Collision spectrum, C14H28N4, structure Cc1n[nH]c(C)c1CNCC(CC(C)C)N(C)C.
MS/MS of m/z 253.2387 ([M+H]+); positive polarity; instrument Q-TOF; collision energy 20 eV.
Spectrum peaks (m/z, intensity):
strong: 109.0764 [C6H9N2+] 145.1703 [C8H21N2+] 128.1438 [C8H18N+]. weak: 100.1126 [C6H14N+] 253.2399 [C14H29N4+].
